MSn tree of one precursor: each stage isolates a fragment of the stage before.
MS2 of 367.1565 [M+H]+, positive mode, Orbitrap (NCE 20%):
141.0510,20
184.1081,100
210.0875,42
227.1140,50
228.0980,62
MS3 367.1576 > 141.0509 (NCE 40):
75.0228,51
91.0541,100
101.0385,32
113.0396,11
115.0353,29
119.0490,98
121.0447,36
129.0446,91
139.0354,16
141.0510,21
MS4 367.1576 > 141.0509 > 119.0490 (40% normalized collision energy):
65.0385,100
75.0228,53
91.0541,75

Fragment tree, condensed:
C17H21F2N4O3+ -(C9H14N4O3)-> C8H7F2+
formula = C17H20F2N4O3
smiles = N1(C(=O)NC(C)c2cccc(F)c2F)CCC2(CC1)NC(=O)N(C)C2=O
